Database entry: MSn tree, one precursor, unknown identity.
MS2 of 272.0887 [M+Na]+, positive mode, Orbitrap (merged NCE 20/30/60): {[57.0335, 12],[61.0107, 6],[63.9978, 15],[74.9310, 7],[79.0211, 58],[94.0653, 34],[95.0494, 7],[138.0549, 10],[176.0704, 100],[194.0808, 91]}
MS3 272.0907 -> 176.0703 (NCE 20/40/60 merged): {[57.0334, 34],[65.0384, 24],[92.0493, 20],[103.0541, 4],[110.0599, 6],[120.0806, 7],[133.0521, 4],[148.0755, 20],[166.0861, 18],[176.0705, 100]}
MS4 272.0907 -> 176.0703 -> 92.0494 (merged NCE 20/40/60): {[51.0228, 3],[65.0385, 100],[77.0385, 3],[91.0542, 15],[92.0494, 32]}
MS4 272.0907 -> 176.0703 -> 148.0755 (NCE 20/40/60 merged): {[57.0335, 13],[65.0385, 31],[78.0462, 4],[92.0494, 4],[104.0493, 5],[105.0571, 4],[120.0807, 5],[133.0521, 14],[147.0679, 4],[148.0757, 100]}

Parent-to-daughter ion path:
C13H15NNaO4+ -(C3H5NaO2)-> C10H10NO2+ -(C4H4O2)-> C6H6N+
C13H15NNaO4+ -(C3H5NaO2)-> C10H10NO2+ -(CO)-> C9H10NO+
1. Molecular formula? C13H15NO4
2. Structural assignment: COc1ccc(C)cc1N1CC(C(=O)O)CC1=O
3. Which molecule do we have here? 1-(2-methoxy-5-methylphenyl)-5-oxopyrrolidine-3-carboxylic acid
